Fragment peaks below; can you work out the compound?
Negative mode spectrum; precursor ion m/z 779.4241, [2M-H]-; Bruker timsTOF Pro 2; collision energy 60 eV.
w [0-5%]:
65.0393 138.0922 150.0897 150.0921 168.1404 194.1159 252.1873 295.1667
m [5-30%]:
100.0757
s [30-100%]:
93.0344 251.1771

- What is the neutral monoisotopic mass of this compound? 390.2155
- Elemental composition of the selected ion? C42H59N4O10-
- Determine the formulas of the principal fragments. 251.1771 C14H23N2O2-; 168.1404 C10H18NO-; 100.0757 C5H10NO-; 93.0344 C6H5O-
- Fragment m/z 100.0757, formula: C5H10NO-
- Formula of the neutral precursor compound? C21H30N2O5
- Count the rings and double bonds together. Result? 8
- Identify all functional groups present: carboxylic acid; amide; benzene ring; piperidine
- What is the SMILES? CC(C)(C)C(=O)N1CCC(C(=O)NC(C)(COc2ccccc2)C(=O)O)CC1
- Chemical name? 2-{[1-(2,2-dimethylpropanoyl)piperidin-4-yl]formamido}-2-methyl-3-phenoxypropanoic acid
